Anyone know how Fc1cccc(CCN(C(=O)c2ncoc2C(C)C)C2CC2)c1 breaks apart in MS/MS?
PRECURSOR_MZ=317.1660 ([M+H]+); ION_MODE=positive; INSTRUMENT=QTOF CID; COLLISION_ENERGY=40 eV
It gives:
138.056:1.00 82.065:0.14 110.061:0.08 96.009:0.04 123.061:0.02 71.049:0.02 103.054:0.02
Ion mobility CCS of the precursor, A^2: 168.8
